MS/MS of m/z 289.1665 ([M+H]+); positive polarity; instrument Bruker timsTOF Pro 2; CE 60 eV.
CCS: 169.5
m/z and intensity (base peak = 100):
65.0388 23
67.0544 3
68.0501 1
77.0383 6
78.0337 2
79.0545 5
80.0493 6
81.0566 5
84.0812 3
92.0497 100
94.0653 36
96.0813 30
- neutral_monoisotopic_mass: 288.1586
- Write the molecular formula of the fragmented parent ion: C15H21N4O2+
- Main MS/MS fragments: 96.0813 C6H10N+; 94.0653 C6H8N+; 92.0497 C6H6N+; 81.0566 C5H7N+; 80.0493 C5H6N+; 79.0545 C6H7+; 77.0383 C6H5+; 65.0388 C5H5+
- Can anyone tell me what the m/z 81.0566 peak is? C5H7N+
- The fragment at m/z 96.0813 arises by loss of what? C9H11N3O2
- Diagnostic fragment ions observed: 84.0812 = tetrahydropyridinium (piperidine type)
- What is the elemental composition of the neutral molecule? C15H20N4O2
- Determine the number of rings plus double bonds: 8
- Substructures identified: imide, tertiary amine, urea, pyridine, piperidine
- SMILES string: O=C1CNC(=O)N1CC1CCCN(Cc2cccnc2)C1
